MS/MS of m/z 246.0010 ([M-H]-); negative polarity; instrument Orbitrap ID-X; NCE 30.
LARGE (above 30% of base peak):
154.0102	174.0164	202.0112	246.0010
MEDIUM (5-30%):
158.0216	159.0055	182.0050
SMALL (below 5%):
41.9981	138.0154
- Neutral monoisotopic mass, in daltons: 247.0092
- PRECURSOR_FORMULA: C9H3F3NO4-
- Assign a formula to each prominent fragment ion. 202.0112 C8H3F3NO2-; 174.0164 C7H3F3NO-; 154.0102 C7H2F2NO-
- Fragment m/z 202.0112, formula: C8H3F3NO2-
- What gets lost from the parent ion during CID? CO2 (carbon dioxide) to 202.0112
- Give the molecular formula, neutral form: C9H4F3NO4
- Double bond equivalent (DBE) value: 7
- What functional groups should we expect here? carboxylic acid, pyridine, furan, trifluoromethyl
- Tentative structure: O=C(O)c1cc2c(C(F)(F)F)cc(=O)[nH]c2o1
